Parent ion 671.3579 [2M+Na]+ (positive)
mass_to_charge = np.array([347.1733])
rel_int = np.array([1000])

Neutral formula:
C20H24N2O2
MS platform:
Bruker timsTOF Pro 2
Energy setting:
20/40/60 eV combined
Collision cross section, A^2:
262.6
